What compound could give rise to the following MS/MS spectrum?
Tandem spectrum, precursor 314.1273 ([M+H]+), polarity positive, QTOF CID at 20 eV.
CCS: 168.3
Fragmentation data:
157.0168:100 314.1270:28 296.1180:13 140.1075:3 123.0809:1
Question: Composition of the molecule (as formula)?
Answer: C14H20ClN3O3
Question: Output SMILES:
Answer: Cn1nc(C(=O)N2CCCCC2CCC(=O)O)c(Cl)c1C
